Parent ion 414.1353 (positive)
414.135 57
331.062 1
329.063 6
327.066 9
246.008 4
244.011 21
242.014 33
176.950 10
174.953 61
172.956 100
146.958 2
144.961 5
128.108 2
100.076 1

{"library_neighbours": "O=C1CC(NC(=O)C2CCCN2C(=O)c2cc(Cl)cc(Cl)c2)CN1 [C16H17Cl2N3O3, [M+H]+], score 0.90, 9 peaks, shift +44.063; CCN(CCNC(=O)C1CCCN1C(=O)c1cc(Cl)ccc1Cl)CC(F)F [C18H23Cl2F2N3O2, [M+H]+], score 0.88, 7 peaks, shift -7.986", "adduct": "[M+H]+", "formula": "C19H25Cl2N3O3", "fragments": "327.066 C15H17Cl2N2O2+, 242.014 C11H10Cl2NO+, 172.956 C7H3Cl2O+, 144.961 C6H3Cl2+", "smiles": "O=C(NCCCN1CCOCC1)C1CCCN1C(=O)c1cc(Cl)ccc1Cl", "instrument": "Bruker timsTOF Pro 2", "collision_energy": "stepped 20/40/60 eV", "ccs": "192.2"}
